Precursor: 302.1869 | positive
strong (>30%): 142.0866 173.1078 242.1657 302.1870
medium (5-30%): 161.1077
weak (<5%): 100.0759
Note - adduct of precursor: [M+H]+. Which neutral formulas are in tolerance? C10H23N9S (-0.3 ppm), C12H26F3N3S (-1.1 ppm), C17H23N3O2 (+2.0 ppm), C16H28ClNO2 (-4.1 ppm); 14 CHNOPSFCl formulas within 10 ppm. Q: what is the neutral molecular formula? C17H23N3O2. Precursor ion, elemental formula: C17H24N3O2+. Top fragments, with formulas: 242.1657 C15H20N3+; 173.1078 C11H13N2+; 161.1077 C10H13N2+; 142.0866 C7H12NO2+. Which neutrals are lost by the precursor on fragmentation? C2H4O2 (acetic acid) to 242.1657. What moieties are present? carboxylic acid, tertiary amine, benzene ring, pyrrolidine, imidazole. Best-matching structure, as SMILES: CCCn1c(CN2CCCC2CC(=O)O)nc2ccccc21. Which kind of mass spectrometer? Bruker timsTOF Pro 2. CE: 20 eV. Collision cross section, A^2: 170.4.
